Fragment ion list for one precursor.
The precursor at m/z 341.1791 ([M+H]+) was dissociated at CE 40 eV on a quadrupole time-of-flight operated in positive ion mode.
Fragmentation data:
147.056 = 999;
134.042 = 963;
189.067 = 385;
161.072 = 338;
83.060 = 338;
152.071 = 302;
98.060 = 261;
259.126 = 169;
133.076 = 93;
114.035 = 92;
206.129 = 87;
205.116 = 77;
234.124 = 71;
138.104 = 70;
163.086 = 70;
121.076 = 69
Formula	C16H22F2N4O2
Smiles	CCN1C(=O)CCC(C(=O)N2CCC(F)(F)C2)C1c1ccnn1C
